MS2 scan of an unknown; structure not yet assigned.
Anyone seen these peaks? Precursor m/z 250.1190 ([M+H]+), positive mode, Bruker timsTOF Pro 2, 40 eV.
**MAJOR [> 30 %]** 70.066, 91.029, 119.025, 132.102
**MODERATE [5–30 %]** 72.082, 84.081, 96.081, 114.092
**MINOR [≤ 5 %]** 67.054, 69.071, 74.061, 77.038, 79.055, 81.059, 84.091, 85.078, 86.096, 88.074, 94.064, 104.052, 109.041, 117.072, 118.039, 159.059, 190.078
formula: C12H15N3O3
smiles: c1(C(=O)N2CC(C)OC(CO)C2)cc(C#N)c[nH]1
name: 5-[2-(hydroxymethyl)-6-methylmorpholine-4-carbonyl]-1H-pyrrole-3-carbonitrile
